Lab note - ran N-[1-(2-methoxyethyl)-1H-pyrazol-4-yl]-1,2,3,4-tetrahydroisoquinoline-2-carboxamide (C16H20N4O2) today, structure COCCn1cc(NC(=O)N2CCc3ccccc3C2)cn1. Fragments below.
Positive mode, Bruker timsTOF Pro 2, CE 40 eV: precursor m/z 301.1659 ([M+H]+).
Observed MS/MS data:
peak_mz <- c(136.051, 168.077, 142.065, 134.097, 109.040, 160.076, 117.070, 105.071, 81.045, 115.055, 108.056, 93.045)
ab <- c(999, 578, 331, 249, 207, 116, 113, 98, 83, 63, 58, 58)
ann <- c("C6H6N3O+", "C7H10N3O2+", "C10H8N+", "C9H12N+", "C5H5N2O+", "C10H10NO+", "C9H9+", "C8H9+", "C4H5N2+", "C9H7+", "C5H6N3+", "C5H5N2+")
CCS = 178.6
